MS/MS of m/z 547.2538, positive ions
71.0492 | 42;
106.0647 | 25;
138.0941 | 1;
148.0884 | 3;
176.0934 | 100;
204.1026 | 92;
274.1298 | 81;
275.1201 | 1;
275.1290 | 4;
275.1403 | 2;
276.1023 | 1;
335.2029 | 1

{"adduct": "[2M+H]+", "neutral_mass": "273.1226", "formula": "C13H15N5O2", "smiles": "O=C(Nc1ccc(Cc2nnn[nH]2)cc1)C1CCCO1", "instrument": "Bruker timsTOF Pro 2", "collision_energy": "40 eV", "ccs": "228.3"}
